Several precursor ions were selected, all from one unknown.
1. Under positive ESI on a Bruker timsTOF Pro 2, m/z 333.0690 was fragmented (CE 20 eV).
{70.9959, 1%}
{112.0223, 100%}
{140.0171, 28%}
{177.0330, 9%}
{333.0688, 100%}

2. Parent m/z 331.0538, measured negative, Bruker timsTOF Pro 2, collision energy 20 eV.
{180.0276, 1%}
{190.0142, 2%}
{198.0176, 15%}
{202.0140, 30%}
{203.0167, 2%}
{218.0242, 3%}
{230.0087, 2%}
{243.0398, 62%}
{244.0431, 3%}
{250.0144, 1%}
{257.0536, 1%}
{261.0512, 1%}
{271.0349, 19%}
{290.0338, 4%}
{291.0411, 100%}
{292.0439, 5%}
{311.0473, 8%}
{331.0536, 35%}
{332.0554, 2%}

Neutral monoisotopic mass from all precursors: 332.0617 from 333.0690 as [M+H]+; 332.0611 from 331.0538 as [M-H]-.
FORMULA	C14H12F4N2OS
FRAGMENTS	from the [M+H]+ precursor, 140.0171 C6H6NOS+
SMILES	Cc1nc(CC(=O)NC(c2ccc(F)cc2)C(F)(F)F)cs1
NAME	2-(2-methyl-1,3-thiazol-4-yl)-N-[2,2,2-trifluoro-1-(4-fluorophenyl)ethyl]acetamide
